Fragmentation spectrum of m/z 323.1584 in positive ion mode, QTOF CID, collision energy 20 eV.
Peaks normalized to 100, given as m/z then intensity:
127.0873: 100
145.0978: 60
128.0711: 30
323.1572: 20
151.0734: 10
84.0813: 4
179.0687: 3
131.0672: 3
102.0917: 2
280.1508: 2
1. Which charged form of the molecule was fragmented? [M+H]+
2. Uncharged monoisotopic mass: 322.1504
3. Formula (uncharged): C14H21F3N2O3
4. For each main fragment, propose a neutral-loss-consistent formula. 151.0734 C7H10F3+; 145.0978 C6H13N2O2+; 128.0711 C6H10NO2+; 127.0873 C6H11N2O+; 84.0813 C5H10N+
5. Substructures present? ester, urea, pyrrolidine, trifluoromethyl
6. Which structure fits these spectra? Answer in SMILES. NC(=O)N1CCCC1COC(=O)C1CCCC(C(F)(F)F)C1
